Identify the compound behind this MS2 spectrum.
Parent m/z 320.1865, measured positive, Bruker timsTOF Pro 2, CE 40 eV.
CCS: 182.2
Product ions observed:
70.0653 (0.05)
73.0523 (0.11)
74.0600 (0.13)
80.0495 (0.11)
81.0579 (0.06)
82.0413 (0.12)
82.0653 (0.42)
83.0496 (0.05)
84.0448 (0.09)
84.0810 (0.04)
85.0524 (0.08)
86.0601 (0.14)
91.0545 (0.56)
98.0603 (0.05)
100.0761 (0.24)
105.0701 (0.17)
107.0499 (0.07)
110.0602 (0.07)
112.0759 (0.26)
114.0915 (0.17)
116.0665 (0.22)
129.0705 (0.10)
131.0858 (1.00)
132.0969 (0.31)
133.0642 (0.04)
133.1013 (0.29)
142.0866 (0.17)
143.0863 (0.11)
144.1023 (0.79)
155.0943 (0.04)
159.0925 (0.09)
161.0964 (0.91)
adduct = [M+H]+
formula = C18H25NO4
groups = amide; alcohol; methoxy; benzene ring; pyrrolidine
smiles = COC1CC(CO)N(C(=O)COc2ccc3c(c2)CCCC3)C1
name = 1-[(2S,4R)-2-(hydroxymethyl)-4-methoxypyrrolidin-1-yl]-2-(5,6,7,8-tetrahydronaphthalen-2-yloxy)ethan-1-one
